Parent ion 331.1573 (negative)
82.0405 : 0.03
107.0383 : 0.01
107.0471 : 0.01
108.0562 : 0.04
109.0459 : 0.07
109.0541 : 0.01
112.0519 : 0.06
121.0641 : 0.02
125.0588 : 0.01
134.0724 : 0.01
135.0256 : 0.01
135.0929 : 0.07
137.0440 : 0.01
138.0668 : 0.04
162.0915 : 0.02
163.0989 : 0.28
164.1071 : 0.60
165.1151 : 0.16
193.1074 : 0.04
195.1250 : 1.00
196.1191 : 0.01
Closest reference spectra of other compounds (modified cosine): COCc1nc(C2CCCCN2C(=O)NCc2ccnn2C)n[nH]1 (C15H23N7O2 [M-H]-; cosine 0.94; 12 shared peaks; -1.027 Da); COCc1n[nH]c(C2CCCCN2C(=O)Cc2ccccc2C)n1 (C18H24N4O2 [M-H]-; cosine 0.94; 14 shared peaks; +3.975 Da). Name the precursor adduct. [M-H]-. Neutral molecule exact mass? 332.1649. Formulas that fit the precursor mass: C17H21FN4O2 (-0.8 ppm), C16H25FO6 (+3.2 ppm), C15H26FN2O3P (-5.8 ppm); 42 CHNOPSFCl formulas within 10 ppm. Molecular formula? C17H21FN4O2. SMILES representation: COCc1n[nH]c(C2CCCCN2C(=O)Cc2ccccc2F)n1. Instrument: Bruker timsTOF Pro 2. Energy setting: 60 eV. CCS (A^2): 180.8.
